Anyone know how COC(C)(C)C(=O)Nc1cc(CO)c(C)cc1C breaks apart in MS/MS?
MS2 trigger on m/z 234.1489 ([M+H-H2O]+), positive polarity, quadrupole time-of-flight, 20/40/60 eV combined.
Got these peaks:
moderate (5–30 %) at m/z 91.054 [C7H7+], 115.055 [C9H7+], 141.070, 143.074 [C10H9N+].
major (> 30 %) at m/z 73.065 [C4H9O+], 134.097 [C9H12N+], 144.081 [C10H10N+], 158.097 [C11H12N+], 159.107, 174.129 [C12H16N+], 202.123 [C13H16NO+].
